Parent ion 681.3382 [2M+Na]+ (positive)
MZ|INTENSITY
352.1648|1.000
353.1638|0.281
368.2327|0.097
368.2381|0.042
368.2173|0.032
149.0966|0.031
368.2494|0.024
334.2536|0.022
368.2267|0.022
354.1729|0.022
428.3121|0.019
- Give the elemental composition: C18H23N3O3
- What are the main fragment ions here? 149.0966 C10H13O+
- Tentative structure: CCCn1nc(C(=O)NC(CC)c2ccc(OC)cc2)ccc1=O
- Instrument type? Bruker timsTOF Pro 2
- Collision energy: 20/40/60 eV combined
- Collision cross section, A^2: 264.4
